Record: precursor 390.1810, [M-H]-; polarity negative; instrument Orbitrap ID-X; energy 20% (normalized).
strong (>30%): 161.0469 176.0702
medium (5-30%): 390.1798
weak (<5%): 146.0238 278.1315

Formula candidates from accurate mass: C15H29N5O5S (-1.7 ppm), C16H30FN5OS2 (+1.8 ppm), C23H25N3O3 (-3.4 ppm), C11H22F5N9O (+3.9 ppm), C12H31Cl2N7O3 (+4.4 ppm); 39 CHNOPSFCl formulas within 5 ppm. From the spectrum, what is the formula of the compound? C23H25N3O3. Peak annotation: 176.0702 C10H10NO2-. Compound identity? N-[3-(3,4-dimethoxyphenyl)-4-ethyl-3H-1,5-benzodiazepin-2-yl]cyclopropanecarboxamide. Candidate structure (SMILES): CCC1=Nc2ccccc2N=C(NC(=O)C2CC2)C1c1ccc(OC)c(OC)c1.
